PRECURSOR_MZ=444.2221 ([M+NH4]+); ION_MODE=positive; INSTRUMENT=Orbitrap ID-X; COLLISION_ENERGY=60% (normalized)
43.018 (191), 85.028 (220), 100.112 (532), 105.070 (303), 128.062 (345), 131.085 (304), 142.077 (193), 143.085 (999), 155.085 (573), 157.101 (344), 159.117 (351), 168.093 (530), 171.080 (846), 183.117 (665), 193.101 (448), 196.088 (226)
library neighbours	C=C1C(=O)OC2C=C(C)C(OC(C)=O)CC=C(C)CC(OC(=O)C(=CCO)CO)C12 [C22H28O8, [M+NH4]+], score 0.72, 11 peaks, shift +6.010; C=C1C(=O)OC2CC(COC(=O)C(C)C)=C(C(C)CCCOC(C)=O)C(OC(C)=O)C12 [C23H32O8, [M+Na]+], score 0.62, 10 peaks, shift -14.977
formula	C21H30O9
class	Lipids and lipid-like molecules > Prenol lipids > Terpene lactones
np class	Terpenoids; Sesquiterpenoids
smiles	C=C1C(=O)OC2C1CCC(C)(O)C1CC(OC3OC(CO)C(O)C(O)C3O)C(=C)C21
main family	Asteraceae
